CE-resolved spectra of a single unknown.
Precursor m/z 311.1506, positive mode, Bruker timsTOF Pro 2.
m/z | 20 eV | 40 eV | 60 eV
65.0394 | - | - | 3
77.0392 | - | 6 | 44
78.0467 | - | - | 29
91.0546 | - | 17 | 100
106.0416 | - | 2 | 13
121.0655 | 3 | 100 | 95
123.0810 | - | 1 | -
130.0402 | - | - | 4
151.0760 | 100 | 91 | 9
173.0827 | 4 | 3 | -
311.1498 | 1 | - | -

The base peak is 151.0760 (C9H11O2+) when the collision energy is low and 91.0546 (C7H7+) when it is high.
{"adduct": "[M+H]+", "formula": "C17H18N4O2", "smiles": "COc1ccc(CN(C)c2ccc3nccnc3n2)c(OC)c1"}
